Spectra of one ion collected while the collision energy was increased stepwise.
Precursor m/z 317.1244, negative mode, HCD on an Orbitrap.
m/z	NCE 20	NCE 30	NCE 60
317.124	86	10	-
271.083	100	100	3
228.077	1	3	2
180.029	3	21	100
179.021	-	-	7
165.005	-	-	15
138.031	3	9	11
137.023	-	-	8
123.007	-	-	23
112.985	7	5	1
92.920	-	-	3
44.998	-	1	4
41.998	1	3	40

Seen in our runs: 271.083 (C13H11N4O3-) tops the low-energy scan, 180.029 (C6H4N4O3-) tops the high-energy scan.
adduct	[M-H]-
formula	C15H18N4O4
smiles	CCOC(=O)N(C)c1c(N)n(Cc2ccccc2)c(=O)[nH]c1=O
name	ethyl 6-amino-1-benzyl-2,4-dioxo-1,2,3,4-tetrahydro-5-pyrimidinyl(methyl)carbamate
